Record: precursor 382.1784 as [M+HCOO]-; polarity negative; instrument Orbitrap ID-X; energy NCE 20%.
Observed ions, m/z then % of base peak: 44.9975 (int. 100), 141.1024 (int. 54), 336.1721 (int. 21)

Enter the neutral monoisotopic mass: 337.1802. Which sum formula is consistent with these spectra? C17H24FN3O3. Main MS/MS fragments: 336.1721 C17H23FN3O3-. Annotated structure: CCOc1ccc(CNC(=O)N2CCCC(C(=O)NC)C2)cc1F.
